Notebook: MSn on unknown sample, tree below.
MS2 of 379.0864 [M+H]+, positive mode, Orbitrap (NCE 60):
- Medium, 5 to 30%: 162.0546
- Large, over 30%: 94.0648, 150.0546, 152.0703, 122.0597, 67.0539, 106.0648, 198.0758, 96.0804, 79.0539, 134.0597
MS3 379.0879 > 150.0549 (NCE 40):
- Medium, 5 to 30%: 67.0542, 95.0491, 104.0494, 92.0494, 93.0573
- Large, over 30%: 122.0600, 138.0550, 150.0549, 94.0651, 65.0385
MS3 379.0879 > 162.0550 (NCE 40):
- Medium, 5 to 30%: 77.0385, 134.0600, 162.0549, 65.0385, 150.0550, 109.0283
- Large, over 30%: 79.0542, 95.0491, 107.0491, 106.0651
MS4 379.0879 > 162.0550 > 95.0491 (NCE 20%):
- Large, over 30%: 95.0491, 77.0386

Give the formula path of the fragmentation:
C18H20ClN2O3S+ -(C10H12ClNOS)-> C8H8NO2+
C18H20ClN2O3S+ -(C9H12ClNOS)-> C9H8NO2+
- Predicted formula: C18H19ClN2O3S
- Proposed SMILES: O=C(c1coc(C2CCOCC2)n1)N1CCCSc2ccc(Cl)cc21
